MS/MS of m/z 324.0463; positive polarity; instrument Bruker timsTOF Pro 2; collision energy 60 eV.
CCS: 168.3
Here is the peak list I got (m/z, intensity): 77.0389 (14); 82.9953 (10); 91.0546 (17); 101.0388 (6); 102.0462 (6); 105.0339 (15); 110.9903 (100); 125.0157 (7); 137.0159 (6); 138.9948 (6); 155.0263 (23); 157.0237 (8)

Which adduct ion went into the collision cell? [M+H]+
Fragment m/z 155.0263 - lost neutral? C7H7NO2S
Which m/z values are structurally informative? 125.0157 = chlorobenzyl, 91.0546 = benzyl/tropylium, 77.0389 = phenyl
Which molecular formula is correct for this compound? C15H14ClNO3S
Which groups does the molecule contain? ester, amide, methoxy, benzene ring, thiophene, aryl chloride
Please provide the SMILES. COC(=O)CC(NC(=O)c1cccs1)c1ccccc1Cl
Structure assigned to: methyl 3-(2-chlorophenyl)-3-[(thiophen-2-yl)formamido]propanoate
